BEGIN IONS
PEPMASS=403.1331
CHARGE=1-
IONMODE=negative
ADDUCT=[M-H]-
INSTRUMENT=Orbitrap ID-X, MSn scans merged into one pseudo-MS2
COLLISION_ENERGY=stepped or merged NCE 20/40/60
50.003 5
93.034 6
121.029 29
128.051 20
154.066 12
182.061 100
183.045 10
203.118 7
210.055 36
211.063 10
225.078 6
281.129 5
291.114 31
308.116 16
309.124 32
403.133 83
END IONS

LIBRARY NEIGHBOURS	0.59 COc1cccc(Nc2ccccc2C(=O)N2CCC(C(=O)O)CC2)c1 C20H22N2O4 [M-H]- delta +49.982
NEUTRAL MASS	404.1406
FORMULA	C20H24N2O5S
FRAGMENTS	203.118 C12H15N2O-; 154.066 C11H8N-; 128.051 C9H6N-; 121.029 C7H5O2-; 93.034 C6H5O-
GROUPS	lactam, methoxy, aniline nitrogen, sulfonamide, benzene ring
SMILES	COc1ccc(S(=O)(=O)Nc2ccc(C)c(N3CCCCC3=O)c2)c(OC)c1
